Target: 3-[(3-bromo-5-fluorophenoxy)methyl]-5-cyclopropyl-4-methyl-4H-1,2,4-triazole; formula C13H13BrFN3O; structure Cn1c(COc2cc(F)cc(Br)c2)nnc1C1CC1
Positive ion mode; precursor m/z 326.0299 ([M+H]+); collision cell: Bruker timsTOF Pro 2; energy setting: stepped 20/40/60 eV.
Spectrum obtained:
over 30%:
122.072 [C6H8N3+] 136.087 [C7H10N3+] 137.095 326.030 [C13H14BrFN3O+]
5 to 30%:
81.045 [C4H5N2+] 110.071 [C5H8N3+] 111.079
up to 5%:
78.033 95.060 96.056 [C4H6N3+] 96.068 97.064
CCS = 168.2
